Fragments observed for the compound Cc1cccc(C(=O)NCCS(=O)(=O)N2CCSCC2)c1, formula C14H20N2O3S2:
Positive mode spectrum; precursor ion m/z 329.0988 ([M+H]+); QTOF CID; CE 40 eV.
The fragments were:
91.0546 25 <C7H7+>, 104.0504 3 <C7H6N+>, 104.0534 7 <C4H10NS+>, 119.0492 100 <C8H7O+>, 162.0931 8, 226.0534 3 <C10H12NO3S+>, 226.0564 3
